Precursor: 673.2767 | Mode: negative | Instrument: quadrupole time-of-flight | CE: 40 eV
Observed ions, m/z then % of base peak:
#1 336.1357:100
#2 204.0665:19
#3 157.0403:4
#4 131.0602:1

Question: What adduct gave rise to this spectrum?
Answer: [2M-H]-
Question: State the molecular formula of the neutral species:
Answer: C19H19N3O3
Question: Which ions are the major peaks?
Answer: 336.1357 C19H18N3O3-; 204.0665 C11H10NO3-; 157.0403 C9H5N2O-
Question: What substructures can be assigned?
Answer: carboxylic acid, amide, benzene ring, pyrazole
Question: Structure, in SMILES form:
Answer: CC(Cc1ccc(NC(=O)Cc2n[nH]c3ccccc23)cc1)C(=O)O
